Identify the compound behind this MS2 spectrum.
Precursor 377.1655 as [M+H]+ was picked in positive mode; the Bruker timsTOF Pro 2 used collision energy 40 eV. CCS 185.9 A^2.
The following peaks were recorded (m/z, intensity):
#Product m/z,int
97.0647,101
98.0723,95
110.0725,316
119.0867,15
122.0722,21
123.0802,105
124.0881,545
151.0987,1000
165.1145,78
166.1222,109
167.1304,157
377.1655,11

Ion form [M+H]+; neutral M computed as 377.1655 - 1.0073 = 376.1582.
The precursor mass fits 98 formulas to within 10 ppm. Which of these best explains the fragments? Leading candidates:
C26H20N2O +1.8 ppm, 100%
C14H24N4O8 -3.2 ppm, 100%
C18H24N4O3S +3.5 ppm, 100%
The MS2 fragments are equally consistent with C18H24N4O3S and with C26H20N2O; C18H24N4O3S is the formula (+3.5 ppm, RDBE 9).
Explaining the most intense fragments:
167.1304 C8H15N4+, loss of C10H10O3S
165.1145 C8H13N4+, loss of C10H12O3S
151.0987 C7H11N4+, loss of C11H14O3S
124.0881 C6H10N3+, loss of C12H15NO3S
110.0725 C5H8N3+, loss of C13H17NO3S
98.0723 C4H8N3+, loss of C14H17NO3S
Spectrum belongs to 1-[(2,2-dimethyl-2,3-dihydro-1-benzofuran-7-yl)sulfonyl]-4-(5-methyl-1H-pyrazol-3-yl)piperazine (C18H24N4O3S); structure given as Cc1cc(N2CCN(S(=O)(=O)c3cccc4c3OC(C)(C)C4)CC2)n[nH]1.
